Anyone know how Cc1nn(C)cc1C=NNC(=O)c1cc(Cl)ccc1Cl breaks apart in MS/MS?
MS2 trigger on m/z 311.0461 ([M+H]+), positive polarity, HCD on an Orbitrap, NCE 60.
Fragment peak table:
strong (>30%): 42.0339 97.0762 [C5H9N2+] 122.0716 [C6H8N3+] 172.9562 [C7H3Cl2O+]
medium (5-30%): 44.0132 [CH2NO+] 54.0339 56.0496 81.0448 [C4H5N2+] 95.0605 [C5H7N2+] 132.9611
weak (<5%): 162.9720
